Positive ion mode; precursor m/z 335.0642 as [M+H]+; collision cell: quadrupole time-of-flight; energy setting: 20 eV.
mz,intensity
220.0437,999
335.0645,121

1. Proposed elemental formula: C14H14N4O2S2
2. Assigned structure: COc1cc(-c2nc(CSc3nncn3C)cs2)ccc1O
